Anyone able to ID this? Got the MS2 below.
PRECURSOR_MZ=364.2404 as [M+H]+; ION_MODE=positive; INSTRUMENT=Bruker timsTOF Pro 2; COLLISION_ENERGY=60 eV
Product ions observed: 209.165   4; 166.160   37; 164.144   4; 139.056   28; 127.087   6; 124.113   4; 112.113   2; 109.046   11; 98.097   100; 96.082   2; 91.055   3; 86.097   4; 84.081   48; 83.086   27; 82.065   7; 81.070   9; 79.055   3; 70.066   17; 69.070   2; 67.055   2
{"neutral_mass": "363.2322", "fragments": "166.160 C11H20N+; 139.056 C8H8FO+; 109.046 C7H6F+; 98.097 C6H12N+; 84.081 C5H10N+; 83.086 C6H11+; 81.070 C6H9+; 70.066 C4H8N+", "diagnostic_ions": "109.046 = fluorobenzyl, 84.081 = tetrahydropyridinium (piperidine type)", "formula": "C20H30FN3O2", "smiles": "C1CC(NC(=O)NCc2cc(F)cc(OC)c2)CCN1CC1CCCC1"}
